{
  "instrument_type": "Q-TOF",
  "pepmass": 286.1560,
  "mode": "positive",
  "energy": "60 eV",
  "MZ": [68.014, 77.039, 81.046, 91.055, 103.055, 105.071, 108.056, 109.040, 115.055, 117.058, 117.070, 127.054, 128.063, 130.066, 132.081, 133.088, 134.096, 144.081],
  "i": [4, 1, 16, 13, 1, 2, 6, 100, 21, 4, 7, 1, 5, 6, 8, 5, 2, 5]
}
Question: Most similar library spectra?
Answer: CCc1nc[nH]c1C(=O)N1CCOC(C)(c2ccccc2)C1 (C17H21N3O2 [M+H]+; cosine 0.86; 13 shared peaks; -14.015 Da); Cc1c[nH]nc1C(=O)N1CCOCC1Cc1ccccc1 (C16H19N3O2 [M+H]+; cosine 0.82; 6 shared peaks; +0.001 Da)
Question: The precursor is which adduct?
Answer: [M+H]+
Question: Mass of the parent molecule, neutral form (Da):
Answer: 285.1477
Question: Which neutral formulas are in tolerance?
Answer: C16H19N3O2 (+3.5 ppm), C8H24ClN7S (-5.3 ppm), C11H25FNO4P (-6.3 ppm), C11H20ClN7 (+6.5 ppm); 20 CHNOPSFCl formulas within 10 ppm
Question: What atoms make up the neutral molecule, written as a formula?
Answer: C16H19N3O2
Question: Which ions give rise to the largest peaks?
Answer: 132.081 C9H10N+; 130.066 C9H8N+; 117.070 C9H9+; 115.055 C9H7+; 109.040 C5H5N2O+; 108.056 C5H6N3+; 91.055 C7H7+; 81.046 C4H5N2+
Question: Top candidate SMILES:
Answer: Cc1[nH]cnc1C(=O)N1CCOC(C)(c2ccccc2)C1
